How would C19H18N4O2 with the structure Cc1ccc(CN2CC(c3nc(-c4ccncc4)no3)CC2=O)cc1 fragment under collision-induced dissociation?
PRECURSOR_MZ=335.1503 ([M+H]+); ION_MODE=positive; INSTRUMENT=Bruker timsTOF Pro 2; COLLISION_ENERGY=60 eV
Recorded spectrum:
79.0421:6%, 105.0451:17%, 105.0703:6%, 120.0564:5%, 121.0400:100%, 174.0673:13%
Ion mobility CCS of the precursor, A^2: 183.7
